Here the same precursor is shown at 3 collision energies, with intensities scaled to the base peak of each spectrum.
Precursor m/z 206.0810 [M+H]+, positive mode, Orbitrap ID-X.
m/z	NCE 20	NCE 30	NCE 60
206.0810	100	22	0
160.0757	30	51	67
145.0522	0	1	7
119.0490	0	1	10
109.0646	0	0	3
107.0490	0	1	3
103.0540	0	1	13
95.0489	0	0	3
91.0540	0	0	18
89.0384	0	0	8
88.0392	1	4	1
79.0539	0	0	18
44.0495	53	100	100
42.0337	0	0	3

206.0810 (C11H12NO3+) is most intense at low collision energy but is overtaken by 44.0495 (C2H6N+) at high collision energy.
1. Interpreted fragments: 160.0757 C10H10NO+; 103.0540 C8H7+; 91.0540 C7H7+; 79.0539 C6H7+; 44.0495 C2H6N+
2. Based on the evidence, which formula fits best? C11H11NO3
3. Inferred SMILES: CN1CC(C(=O)O)c2ccccc2C1=O
